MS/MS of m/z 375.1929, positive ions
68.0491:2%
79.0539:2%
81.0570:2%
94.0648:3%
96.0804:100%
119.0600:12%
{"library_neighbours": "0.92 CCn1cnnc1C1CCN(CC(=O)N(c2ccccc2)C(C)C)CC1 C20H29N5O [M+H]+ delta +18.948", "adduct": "[M+H]+", "candidate_formulas": "C21H22N6O (+0.3 ppm), C15H29F3N2O3S (+1.4 ppm), C21H30N2S2 (+1.6 ppm), C14H28F2N2O7 (-2.2 ppm), C20H26N2O5 (+3.9 ppm); 39 CHNOPSFCl formulas within 5 ppm", "formula": "C21H22N6O", "fragments": "119.0600 C7H7N2+, 96.0804 C6H10N+", "class": "Benzene and substituted derivatives / N-phenylureas", "smiles": "CN1CCC(NC(=O)Nc2ccc(C#N)cc2)CC1c1nc2ccccc2[nH]1", "name": "Glasdegib", "instrument": "Orbitrap ID-X", "collision_energy": "NCE 60"}
